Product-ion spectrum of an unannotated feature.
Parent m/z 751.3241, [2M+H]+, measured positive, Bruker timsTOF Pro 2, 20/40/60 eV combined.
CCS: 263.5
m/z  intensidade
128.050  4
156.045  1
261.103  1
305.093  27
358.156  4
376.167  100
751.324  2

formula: C22H21N3O3
smiles: COc1ccc(C(=O)N2CCCC2)cc1NC(=O)c1ccc2ccccc2n1
